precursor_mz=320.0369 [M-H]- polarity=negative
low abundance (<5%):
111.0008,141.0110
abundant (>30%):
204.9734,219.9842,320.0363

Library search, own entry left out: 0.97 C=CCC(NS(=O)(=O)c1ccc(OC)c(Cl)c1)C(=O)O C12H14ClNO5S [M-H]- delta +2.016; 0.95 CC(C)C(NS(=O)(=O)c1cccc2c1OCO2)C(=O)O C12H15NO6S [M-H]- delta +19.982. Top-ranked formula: C12H16ClNO5S. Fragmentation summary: 219.9842 C7H7ClNO3S-, 204.9734 C7H6ClO3S-. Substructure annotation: carboxylic acid; methoxy; sulfonamide; benzene ring; aryl chloride. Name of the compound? 2-(3-chloro-4-methoxybenzenesulfonamido)pentanoic acid. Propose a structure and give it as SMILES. CCCC(NS(=O)(=O)c1ccc(OC)c(Cl)c1)C(=O)O. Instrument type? Bruker timsTOF Pro 2. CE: 20 eV. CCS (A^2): 171.8.
